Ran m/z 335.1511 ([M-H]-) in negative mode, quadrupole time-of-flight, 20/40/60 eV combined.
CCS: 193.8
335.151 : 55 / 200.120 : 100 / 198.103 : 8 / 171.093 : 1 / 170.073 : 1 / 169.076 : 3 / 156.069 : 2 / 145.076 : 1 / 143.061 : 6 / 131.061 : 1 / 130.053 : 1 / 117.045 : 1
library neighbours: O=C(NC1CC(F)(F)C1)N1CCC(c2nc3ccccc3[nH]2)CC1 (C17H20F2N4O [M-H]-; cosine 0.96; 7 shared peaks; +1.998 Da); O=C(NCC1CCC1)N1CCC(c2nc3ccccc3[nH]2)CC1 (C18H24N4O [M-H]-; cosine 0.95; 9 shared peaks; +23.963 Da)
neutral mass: 336.1586
formula: C19H20N4O2
smiles: Cc1ccc(C(=O)N2CCC(c3nc4ccccc4[nH]3)CC2)c(=O)[nH]1
name: 3-[4-(1H-1,3-benzodiazol-2-yl)piperidine-1-carbonyl]-6-methyl-1,2-dihydropyridin-2-one
